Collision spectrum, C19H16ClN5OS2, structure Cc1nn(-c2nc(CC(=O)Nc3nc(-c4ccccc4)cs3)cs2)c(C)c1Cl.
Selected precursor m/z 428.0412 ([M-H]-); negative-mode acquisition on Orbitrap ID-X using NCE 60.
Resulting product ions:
strong (>30%): 70.995 129.022
medium (5-30%): 57.975 68.980 [C3HS-] 71.991 96.975 175.033
weak (<5%): 133.011 211.032 251.999
